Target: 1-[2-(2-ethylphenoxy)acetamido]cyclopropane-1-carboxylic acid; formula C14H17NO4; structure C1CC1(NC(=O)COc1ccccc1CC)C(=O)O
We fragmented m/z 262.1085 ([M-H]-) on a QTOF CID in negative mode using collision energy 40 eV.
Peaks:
100.0401 11 C4H6NO2-
106.0422 30 C7H6O-
110.0248 3 C5H4NO2-
121.0654 100 C8H9O-
161.0603 7 C10H9O2-
Collision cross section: 166.2
